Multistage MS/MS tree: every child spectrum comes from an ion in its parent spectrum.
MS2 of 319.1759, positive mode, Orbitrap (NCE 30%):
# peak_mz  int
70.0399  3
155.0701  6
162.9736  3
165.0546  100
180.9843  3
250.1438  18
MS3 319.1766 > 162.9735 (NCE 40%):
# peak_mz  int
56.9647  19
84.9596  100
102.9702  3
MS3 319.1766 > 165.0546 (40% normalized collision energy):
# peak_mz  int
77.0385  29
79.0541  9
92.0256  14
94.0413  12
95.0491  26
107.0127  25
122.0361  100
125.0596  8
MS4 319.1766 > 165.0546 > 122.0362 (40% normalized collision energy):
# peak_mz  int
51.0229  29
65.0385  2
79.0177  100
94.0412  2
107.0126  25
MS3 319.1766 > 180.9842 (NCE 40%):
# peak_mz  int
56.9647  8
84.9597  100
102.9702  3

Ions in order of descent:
C16H23N4O3+ -(C7H14N4)-> C9H9O3+ -(C2H3O)-> C7H6O2+
{"adduct": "[M+H]+", "formula": "C16H22N4O3", "smiles": "COc1cc(OC)cc(C(=O)NC(Cn2nccn2)C(C)C)c1"}
